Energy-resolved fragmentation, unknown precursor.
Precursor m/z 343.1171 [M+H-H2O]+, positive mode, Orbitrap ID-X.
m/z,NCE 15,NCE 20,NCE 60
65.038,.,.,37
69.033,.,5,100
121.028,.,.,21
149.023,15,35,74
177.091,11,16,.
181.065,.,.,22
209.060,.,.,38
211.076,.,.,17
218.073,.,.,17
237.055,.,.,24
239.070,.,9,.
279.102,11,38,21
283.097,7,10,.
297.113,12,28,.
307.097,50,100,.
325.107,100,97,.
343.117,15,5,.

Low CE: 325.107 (C19H17O5+) most intense. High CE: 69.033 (C4H5O+) most intense.
Fragments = 325.107 C19H17O5+; 307.097 C19H15O4+; 297.113 C18H17O4+; 279.102 C18H15O3+; 237.055 C15H9O3+; 177.091 C11H13O2+; 149.023 C8H5O3+; 121.028 C7H5O2+
Formula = C19H20O7
Class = Benzenoids / Tetralins
Smiles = O1C23C(=O)c4cccc(O)c4C(O)C12C(O)CC1(O)CC(C)CC(=O)C13
